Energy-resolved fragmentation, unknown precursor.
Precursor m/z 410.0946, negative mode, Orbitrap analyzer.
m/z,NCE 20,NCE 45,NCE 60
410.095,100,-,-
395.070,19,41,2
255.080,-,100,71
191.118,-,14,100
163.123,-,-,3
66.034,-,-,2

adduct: [M-H]-
fragments: 395.070 C17H18ClN3O4S-
formula: C18H22ClN3O4S
smiles: COc1ccc(NS(=O)(=O)c2cc3n(c2)CCCN(C(C)C)C3=O)cc1Cl
name: N-(3-CHLORO-4-METHOXYPHENYL)-1-OXO-2-(PROPAN-2-YL)-1H,2H,3H,4H,5H-PYRROLO[1,2-A][1,4]DIAZEPINE-8-SULFONAMIDE
